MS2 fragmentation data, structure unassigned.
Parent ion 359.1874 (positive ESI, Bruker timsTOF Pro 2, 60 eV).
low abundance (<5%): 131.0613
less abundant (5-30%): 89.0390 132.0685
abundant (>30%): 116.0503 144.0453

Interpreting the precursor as [M+H]+ gives M = 359.1874 - 1.0073, i.e. 358.1801 Da.
Against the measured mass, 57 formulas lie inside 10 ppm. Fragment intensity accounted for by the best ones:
C19H23FN4O2 -1.1 ppm, 100%
C14H24ClFN8 +1.3 ppm, 100%
C22H22N4O +2.1 ppm, 100%
C17H22F4N4 +5.8 ppm, 100%
C15H19FN10 +6.4 ppm, 100%
The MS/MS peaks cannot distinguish C22H22N4O from C17H22F4N4. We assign C22H22N4O (+2.1 ppm error, RDBE 14).
MS2 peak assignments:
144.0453 C9H6NO+, loss of C13H17N3
132.0685 C8H8N2+, loss of C14H15N2O
116.0503 C8H6N+, loss of C14H17N3O
89.0390 C7H5+, loss of C15H18N4O
Annotated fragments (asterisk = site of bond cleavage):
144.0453 *C(=O)c1ccc(C#N)cc1C
132.0685 *Cc1nc2ccccc2[nH]1
116.0503 *c1ccc(C#N)cc1C
89.0390 *c1ccc(*)c(C)c1
Annotation: Cc1cc(C#N)ccc1C(=O)N1CCC(Cc2nc3ccccc3[nH]2)CC1, C22H22N4O
